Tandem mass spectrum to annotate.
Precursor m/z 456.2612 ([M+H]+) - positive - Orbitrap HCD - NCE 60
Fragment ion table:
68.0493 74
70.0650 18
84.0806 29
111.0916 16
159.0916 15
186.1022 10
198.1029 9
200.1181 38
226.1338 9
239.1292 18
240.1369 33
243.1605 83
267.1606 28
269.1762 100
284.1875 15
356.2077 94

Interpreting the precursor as [M+H]+ gives M = 456.2612 - 1.0073, i.e. 455.2539 Da.
How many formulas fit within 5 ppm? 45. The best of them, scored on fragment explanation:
C25H29N9 -1.5 ppm, 84%
C24H33N5O4 +1.5 ppm, 100%
C18H34N9O3P +3.7 ppm, 92%
C22H30FN9O -4.0 ppm, 100%
Result: C24H33N5O4 (+1.5 ppm, RDBE 11). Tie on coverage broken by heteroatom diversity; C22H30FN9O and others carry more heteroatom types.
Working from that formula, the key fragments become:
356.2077 C19H26N5O2+, loss of C5H8O2 (Boc group as isobutene + CO2)
269.1762 C16H21N4+, loss of C8H13NO4
267.1606 C16H19N4+, loss of C8H15NO4
243.1605 C14H19N4+, loss of C10H15NO4
200.1181 C12H14N3+, loss of C12H20N2O4
84.0806 C5H10N+, loss of C19H24N4O4
68.0493 C4H6N+, loss of C20H28N4O4
Structural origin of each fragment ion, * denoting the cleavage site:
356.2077 *N1CC(N2CCN(c3cc(C)nn3-c3ccccc3)CC2)CC1C(=O)O
243.1605 *N1CCN(c2cc(C)nn2-c2ccccc2)CC1
Correct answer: C1CN(C2CC(C(=O)O)N(C(=O)OC(C)(C)C)C2)CCN1c1cc(C)nn1-c1ccccc1 with formula C24H33N5O4
